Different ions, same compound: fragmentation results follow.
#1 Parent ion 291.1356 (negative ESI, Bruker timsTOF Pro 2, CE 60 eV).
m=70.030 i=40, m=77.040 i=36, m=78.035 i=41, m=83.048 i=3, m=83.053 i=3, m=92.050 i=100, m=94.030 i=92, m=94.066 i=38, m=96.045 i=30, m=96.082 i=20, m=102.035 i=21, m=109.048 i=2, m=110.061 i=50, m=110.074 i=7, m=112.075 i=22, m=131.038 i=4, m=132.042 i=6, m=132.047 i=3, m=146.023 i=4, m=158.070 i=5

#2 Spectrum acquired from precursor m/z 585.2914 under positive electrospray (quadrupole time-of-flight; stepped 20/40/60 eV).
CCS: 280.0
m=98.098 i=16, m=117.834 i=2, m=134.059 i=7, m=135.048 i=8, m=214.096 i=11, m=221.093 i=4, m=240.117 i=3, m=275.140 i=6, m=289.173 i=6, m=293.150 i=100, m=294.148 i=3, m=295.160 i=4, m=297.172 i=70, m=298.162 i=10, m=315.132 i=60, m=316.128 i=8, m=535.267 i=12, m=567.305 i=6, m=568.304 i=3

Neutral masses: 292.1429 from 291.1356 as [M-H]-; 292.1421 from 585.2914 as [2M+H]+.
Formula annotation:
C15H20N2O4
Fragment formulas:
from the [M-H]- precursor, 110.061 C6H8NO-; 94.030 C5H4NO-; 92.050 C6H6N-; 78.035 C5H4N-; 70.030 C3H4NO-
Structure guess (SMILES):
CC1CC(O)CN(C(=O)NCc2cccc(C(=O)O)c2)C1
